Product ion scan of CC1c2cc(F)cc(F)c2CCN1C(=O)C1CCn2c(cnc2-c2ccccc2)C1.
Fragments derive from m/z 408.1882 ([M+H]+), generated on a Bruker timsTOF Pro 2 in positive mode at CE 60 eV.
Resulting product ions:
77.0392   29, 94.0657   108, 103.0548   22, 104.0502   83, 127.0358   74, 157.0764   263, 167.0672   80, 170.0842   32, 171.0917   21, 180.0810   47, 183.0919   31, 195.0921   30, 197.1077   1000, 225.1026   33, 254.1291   39, 408.1889   24
CCS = 201.5
